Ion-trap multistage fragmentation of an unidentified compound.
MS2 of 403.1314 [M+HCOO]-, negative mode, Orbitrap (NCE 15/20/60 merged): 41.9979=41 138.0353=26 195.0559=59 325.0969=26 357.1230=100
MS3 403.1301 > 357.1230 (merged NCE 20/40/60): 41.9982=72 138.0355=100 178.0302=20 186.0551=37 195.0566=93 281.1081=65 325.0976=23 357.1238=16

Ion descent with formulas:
C20H20FN2O6- -(CH2O2)-> C19H18FN2O4-
formula	C19H19FN2O4
smiles	COC(=O)C(Cc1ccccc1)NC(=O)CNC(=O)c1ccc(F)cc1
